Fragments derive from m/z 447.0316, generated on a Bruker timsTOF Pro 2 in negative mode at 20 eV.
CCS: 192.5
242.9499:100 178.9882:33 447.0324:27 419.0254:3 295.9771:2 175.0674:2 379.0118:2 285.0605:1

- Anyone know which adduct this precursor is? [M-H]-
- Give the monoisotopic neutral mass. 448.0384
- Formula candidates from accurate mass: C17H18FO9PS (-1.0 ppm), C17H13ClF4N4O2S (+1.1 ppm), C10H23Cl2N2O11P (-6.2 ppm); 420 CHNOPSFCl formulas within 10 ppm
- What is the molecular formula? C17H13ClF4N4O2S
- Write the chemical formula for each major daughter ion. 242.9499 C7H3ClF3O2S-, 178.9882 C7H3ClF3-
- Structure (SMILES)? Cc1c(NS(=O)(=O)c2ccc(Cl)cc2C(F)(F)F)nnn1Cc1ccccc1F
